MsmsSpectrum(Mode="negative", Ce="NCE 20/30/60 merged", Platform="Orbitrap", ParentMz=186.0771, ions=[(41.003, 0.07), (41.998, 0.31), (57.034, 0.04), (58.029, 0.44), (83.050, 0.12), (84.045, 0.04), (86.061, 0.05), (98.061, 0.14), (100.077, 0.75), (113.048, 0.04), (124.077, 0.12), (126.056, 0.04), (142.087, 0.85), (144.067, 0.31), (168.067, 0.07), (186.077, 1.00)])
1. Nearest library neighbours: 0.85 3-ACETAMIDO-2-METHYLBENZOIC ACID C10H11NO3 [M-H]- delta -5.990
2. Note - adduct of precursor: [M-H]-
3. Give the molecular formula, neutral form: C8H13NO4
4. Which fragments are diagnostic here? 41.998 = cyanate
5. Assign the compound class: Keto acids and derivatives / Medium-chain keto acids and derivatives
6. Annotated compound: Alaremycin 2
7. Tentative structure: CC(=O)NC(C)C(=O)CCC(=O)O
